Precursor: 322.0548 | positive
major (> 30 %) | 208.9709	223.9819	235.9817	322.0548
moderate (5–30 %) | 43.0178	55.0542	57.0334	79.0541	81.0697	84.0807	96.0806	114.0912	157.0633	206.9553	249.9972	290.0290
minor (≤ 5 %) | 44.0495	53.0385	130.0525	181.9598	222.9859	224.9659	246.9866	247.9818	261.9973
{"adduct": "[M+H]+", "neutral_mass": "321.0477", "formula": "C14H16BrN3O", "precursor_ion": "C14H17BrN3O+", "fragments": "235.9817 C9H7BrN3+; 223.9819 C8H7BrN3+; 208.9709 C8H6BrN2+; 96.0806 C6H10N+; 81.0697 C6H9+", "smiles": "OCC1CCCN(c2ncnc3ccc(Br)cc23)C1", "name": "[1-(6-bromoquinazolin-4-yl)piperidin-3-yl]methanol", "instrument": "Orbitrap ID-X", "collision_energy": "NCE 60"}
